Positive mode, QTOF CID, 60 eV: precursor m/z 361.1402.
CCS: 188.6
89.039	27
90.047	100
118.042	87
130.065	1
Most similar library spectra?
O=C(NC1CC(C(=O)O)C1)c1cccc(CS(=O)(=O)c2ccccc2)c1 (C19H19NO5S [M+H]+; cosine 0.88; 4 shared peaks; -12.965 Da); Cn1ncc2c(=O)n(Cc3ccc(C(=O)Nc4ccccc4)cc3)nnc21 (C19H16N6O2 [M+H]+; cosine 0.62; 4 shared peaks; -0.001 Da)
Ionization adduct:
[M+H]+
From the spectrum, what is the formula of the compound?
C16H22F2N2O3S
Rings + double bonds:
6
Groups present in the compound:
amide, sulfone, secondary amine, benzene ring, pyrrolidine
Title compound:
4-(difluoromethanesulfonylmethyl)-N-propyl-N-(pyrrolidin-3-yl)benzamide
Output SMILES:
CCCN(C(=O)c1ccc(CS(=O)(=O)C(F)F)cc1)C1CCNC1
